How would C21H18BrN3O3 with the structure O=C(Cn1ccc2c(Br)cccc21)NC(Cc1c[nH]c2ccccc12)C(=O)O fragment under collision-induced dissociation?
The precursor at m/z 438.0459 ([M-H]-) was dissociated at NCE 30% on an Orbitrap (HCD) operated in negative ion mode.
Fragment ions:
strong (>30%): 203.0809 [C11H11N2O2-] 193.9595 [C8H5BrN-]
medium (5-30%): 78.9181 [Br-] 250.9806 [C10H8BrN2O-] 308.9858 [C12H10BrN2O3-] 41.9979 [CNO-] 159.0914 [C10H11N2-] 207.9750 [C9H7BrN-] 116.0496 [C8H6N-] 264.9960 [C11H10BrN2O-] 233.9540 [C10H5BrNO-] 74.0239 [C2H4NO2-] 394.0540 [C20H17BrN3O-]
weak (<5%): 185.0708 [C11H9N2O-] 438.0440 [C21H17BrN3O3-] 142.0650 [C10H8N-]
